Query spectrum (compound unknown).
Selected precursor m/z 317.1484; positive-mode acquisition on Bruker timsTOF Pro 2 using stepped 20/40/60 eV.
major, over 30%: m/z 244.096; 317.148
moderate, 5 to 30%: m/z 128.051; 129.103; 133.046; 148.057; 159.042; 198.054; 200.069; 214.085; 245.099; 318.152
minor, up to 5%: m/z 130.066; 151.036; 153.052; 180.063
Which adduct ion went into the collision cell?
[M+H]+
What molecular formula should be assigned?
C15H19F3N2O2
Functional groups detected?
amide, tertiary amine, benzene ring, morpholine, trifluoromethyl
Suggested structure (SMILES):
CCNC(=O)CN1CCOC(c2ccccc2C(F)(F)F)C1
Name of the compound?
N-ethyl-2-{2-[2-(trifluoromethyl)phenyl]morpholin-4-yl}acetamide
